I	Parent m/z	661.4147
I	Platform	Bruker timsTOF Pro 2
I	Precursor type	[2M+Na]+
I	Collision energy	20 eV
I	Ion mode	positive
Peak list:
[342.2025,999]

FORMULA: C15H25N7O
